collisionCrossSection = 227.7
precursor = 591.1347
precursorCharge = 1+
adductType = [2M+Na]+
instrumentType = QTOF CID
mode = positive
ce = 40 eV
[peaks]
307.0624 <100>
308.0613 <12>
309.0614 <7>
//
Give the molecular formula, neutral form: C14H12N4OS.
